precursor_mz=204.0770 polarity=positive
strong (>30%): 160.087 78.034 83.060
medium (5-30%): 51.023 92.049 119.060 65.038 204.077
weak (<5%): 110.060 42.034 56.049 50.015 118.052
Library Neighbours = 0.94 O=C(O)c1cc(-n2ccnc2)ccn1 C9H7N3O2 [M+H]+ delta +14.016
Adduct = [M+H]+
Formula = C10H9N3O2
Neutral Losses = CO2 (carbon dioxide) to 160.087
Smiles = Cc1nccn1-c1ccnc(C(=O)O)c1
Name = 4-(2-methyl-1H-imidazol-1-yl)pyridine-2-carboxylic acid
Instrument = Orbitrap ID-X, MSn scans merged into one pseudo-MS2
Collision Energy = merged NCE 15/20/40/60
